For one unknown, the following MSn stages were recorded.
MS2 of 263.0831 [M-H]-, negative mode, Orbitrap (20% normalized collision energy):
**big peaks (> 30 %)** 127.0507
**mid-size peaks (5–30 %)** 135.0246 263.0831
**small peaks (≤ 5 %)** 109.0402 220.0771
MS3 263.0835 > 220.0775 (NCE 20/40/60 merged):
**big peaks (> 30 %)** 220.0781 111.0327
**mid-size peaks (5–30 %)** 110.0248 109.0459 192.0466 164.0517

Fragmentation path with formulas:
C13H12FN2O3- -(CHNO)-> C12H11FNO2-
{"formula": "C13H13FN2O3", "smiles": "O=C1CCC(NC(=O)Cc2ccc(F)cc2)C(=O)N1"}
